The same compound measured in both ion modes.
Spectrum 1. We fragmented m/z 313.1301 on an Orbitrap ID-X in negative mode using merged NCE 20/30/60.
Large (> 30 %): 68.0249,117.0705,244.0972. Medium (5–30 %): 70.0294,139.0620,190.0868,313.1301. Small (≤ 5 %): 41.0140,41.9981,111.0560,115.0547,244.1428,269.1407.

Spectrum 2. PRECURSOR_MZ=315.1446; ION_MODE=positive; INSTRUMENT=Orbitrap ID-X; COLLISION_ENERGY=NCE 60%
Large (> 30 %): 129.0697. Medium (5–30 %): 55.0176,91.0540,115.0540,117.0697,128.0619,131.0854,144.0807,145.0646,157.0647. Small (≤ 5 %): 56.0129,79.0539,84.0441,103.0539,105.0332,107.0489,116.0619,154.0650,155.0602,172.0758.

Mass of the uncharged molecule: 314.1374 from 313.1301 as [M-H]-; 314.1373 from 315.1446 as [M+H]+.
- Neutral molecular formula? C16H18N4O3
- Interpreted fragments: from the [M-H]- precursor, 244.0972 C14H14NO3-; 190.0868 C11H12NO2-; 117.0705 C9H9-; 70.0294 C3H4NO-; 68.0249 C2H2N3-
- Assigned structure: O=C(O)C1CN(C(=O)CCn2ccnn2)CC1c1ccccc1
